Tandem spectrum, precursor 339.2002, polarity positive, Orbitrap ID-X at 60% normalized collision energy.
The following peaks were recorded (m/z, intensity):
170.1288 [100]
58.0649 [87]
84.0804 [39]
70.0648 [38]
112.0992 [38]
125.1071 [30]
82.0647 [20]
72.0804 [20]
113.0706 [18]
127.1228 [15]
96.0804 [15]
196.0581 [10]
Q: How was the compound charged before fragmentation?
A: [M+H]+
Q: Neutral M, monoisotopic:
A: 338.1930
Q: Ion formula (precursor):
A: C14H26F3N4O2+
Q: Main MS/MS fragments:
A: 170.1288 C8H16N3O+, 125.1071 C7H13N2+, 112.0992 C6H12N2+, 84.0804 C5H10N+, 82.0647 C5H8N+, 72.0804 C4H10N+, 70.0648 C4H8N+, 58.0649 C3H8N+
Q: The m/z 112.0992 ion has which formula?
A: C6H12N2+
Q: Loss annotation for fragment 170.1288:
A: C6H10F3NO
Q: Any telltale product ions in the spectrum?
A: 84.0804 = tetrahydropyridinium (piperidine type)
Q: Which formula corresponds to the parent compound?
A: C14H25F3N4O2
Q: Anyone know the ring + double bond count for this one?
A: 3
Q: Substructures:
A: alcohol, tertiary amine, urea, piperidine, piperazine, trifluoromethyl
Q: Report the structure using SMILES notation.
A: CN1CCN(C)C(CNC(=O)N2CCC(O)(C(F)(F)F)CC2)C1
Q: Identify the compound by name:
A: N-[(1,4-dimethylpiperazin-2-yl)methyl]-4-hydroxy-4-(trifluoromethyl)piperidine-1-carboxamide
